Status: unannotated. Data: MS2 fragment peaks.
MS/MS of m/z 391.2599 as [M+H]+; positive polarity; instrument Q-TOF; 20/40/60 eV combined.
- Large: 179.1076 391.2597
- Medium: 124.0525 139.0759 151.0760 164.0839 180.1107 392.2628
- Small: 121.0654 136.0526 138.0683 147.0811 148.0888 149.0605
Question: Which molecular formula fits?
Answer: C22H34N2O4
Question: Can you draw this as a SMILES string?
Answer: COc1ccc(C(C)(C)C(=O)N2CCN(CC3CCOCC3)CC2)cc1OC
